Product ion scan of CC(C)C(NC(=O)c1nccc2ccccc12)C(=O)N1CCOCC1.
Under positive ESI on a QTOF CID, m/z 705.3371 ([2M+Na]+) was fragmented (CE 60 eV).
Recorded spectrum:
Product m/z	249.099	364.163
height	23	100
ion	C14H14N2NaO+	C19H23N3NaO3+
